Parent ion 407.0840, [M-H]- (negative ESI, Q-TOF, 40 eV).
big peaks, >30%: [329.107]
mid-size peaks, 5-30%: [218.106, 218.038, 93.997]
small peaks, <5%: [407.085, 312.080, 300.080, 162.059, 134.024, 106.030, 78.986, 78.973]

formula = C19H21ClN2O4S
smiles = CS(=O)(=O)N1CCC(C(=O)Nc2ccc(Oc3ccccc3Cl)cc2)CC1
